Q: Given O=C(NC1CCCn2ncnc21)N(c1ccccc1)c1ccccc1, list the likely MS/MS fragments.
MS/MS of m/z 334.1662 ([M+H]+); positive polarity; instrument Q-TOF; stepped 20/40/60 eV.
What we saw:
add_peak(122.0717, 1.00)
add_peak(165.0774, 0.72)
add_peak(167.0735, 0.49)
add_peak(168.0812, 0.92)
add_peak(170.0968, 0.50)
add_peak(196.0763, 0.47)
add_peak(334.1669, 0.68)
CCS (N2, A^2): 182.2
